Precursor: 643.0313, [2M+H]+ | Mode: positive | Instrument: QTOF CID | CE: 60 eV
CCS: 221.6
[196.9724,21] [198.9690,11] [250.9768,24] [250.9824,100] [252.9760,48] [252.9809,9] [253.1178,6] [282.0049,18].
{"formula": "C13H12BrN3O2", "fragments": "250.9824 C10H8BrN2O+, 196.9724 C7H6BrN2+", "smiles": "CC(=O)N1CC(c2nc(-c3ccccc3Br)no2)C1", "name": "1-{3-[3-(2-bromophenyl)-1,2,4-oxadiazol-5-yl]azetidin-1-yl}ethan-1-one"}
